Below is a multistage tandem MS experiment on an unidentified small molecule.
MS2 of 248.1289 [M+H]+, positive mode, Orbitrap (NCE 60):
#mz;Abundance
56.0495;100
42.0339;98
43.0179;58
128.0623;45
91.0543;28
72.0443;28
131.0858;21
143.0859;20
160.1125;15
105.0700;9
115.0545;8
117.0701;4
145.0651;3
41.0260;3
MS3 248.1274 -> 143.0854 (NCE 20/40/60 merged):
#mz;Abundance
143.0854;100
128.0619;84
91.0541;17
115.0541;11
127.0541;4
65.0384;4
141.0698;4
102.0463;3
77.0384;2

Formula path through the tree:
C14H18NO3+ -(C3H7NO3)-> C11H11+
Question: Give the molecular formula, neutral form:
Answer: C14H17NO3
Question: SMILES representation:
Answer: CC(=O)N1CCC(C(=O)O)(c2ccccc2)CC1
